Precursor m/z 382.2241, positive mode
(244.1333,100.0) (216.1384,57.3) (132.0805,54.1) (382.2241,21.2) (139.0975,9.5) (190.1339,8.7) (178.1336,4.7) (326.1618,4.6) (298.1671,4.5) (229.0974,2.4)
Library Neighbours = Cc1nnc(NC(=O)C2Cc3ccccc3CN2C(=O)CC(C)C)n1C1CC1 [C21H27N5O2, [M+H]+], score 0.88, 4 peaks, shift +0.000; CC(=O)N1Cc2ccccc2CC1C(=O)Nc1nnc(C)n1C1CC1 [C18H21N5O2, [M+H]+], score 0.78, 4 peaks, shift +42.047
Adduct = [M+H]+
Candidate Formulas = C13H29ClFN9O (+0.2 ppm), C21H27N5O2 (+0.9 ppm), C18H28FN5O3 (-2.1 ppm), C20H32ClN3O2 (-3.9 ppm); 19 CHNOPSFCl formulas within 5 ppm
Formula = C21H27N5O2
Smiles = Cc1nnc2n1CCN(C(=O)C1Cc3ccccc3CN1C(=O)CC(C)C)C2
Instrument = Orbitrap ID-X
Collision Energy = NCE 20
